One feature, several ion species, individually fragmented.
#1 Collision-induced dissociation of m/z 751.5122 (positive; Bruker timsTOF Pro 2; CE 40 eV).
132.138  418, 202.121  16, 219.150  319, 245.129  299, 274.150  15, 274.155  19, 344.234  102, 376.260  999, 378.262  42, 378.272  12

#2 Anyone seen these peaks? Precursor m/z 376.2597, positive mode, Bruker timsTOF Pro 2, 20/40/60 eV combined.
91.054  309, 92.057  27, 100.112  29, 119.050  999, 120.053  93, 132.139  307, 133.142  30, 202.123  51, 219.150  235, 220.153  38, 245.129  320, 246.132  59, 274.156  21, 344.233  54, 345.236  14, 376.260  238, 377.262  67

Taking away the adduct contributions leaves 375.2525 from 751.5122 as [2M+H]+; 375.2524 from 376.2597 as [M+H]+.
Question: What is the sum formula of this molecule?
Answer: C21H33N3O3
Question: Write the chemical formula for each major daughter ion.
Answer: from the [M+H]+ precursor, 245.129 C14H17N2O2+; 219.150 C13H19N2O+; 132.139 C7H18NO+; 119.050 C8H7O+; 91.054 C7H7+
Question: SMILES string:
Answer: COC(CNC(=O)NC1CCN(C(=O)c2ccc(C)cc2)CC1)C(C)(C)C
Question: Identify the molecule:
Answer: 3-(2-methoxy-3,3-dimethylbutyl)-1-[1-(4-methylbenzoyl)piperidin-4-yl]urea
